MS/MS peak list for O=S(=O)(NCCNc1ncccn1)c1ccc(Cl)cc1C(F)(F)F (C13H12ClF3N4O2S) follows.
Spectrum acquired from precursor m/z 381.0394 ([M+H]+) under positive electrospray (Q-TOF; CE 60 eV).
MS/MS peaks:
199.957 39 C7H3ClNO2S+
178.988 843 C7H3ClF3+
175.984 97
164.001 34
151.990 37
147.988 90
144.019 50
135.995 49
122.072 999 C6H8N3+
120.056 62
108.056 356 C5H6N3+
96.056 478 C4H6N3+
95.061 496
81.045 248 C4H5N2+
80.050 523
79.029 396 C4H3N2+
78.034 136
68.050 39
Collision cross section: 174.2
